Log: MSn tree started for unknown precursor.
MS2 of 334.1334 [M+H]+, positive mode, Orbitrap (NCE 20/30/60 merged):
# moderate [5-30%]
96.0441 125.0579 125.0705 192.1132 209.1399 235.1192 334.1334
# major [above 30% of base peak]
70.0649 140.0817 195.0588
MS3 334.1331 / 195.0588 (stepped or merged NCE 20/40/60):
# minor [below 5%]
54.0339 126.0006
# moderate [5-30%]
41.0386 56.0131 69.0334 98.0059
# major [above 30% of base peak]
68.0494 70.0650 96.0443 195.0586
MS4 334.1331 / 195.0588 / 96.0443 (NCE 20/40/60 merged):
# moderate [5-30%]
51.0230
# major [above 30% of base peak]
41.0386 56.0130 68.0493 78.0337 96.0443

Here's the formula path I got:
C15H20N5O2S+, minus C6H9N3O gives C9H11N2OS+, minus C4H5NS gives C5H6NO+
Formula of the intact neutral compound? C15H19N5O2S
SMILES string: CN(C)c1ccc(OC2CCN(C(=O)Nc3cccs3)C2)nn1
